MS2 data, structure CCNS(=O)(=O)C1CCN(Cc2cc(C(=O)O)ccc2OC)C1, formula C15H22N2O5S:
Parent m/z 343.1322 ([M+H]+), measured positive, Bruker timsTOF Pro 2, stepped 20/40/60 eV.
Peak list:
77.040: 104
79.055: 45
91.055: 40
93.071: 21
107.050: 342
135.045: 451
163.051: 39
165.056: 999
234.113: 25
343.133: 499
